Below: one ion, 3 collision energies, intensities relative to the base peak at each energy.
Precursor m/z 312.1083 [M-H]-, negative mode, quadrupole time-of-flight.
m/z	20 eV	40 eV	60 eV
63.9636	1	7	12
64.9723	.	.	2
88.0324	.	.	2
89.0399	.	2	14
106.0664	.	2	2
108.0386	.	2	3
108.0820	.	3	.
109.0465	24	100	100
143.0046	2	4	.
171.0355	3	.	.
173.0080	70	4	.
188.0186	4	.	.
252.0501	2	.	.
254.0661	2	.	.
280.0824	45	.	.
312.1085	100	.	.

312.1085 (C15H19FNO3S-) is most intense at low collision energy but is overtaken by 109.0465 (C7H6F-) at high collision energy.
FRAGMENTS: 280.0824 C14H15FNO2S-, 173.0080 C7H6FO2S-, 109.0465 C7H6F-, 89.0399 C7H5-, 63.9636 O2S-
FORMULA: C15H20FNO3S
SMILES: COC1CC(NS(=O)(=O)Cc2cccc(F)c2)C12CCC2
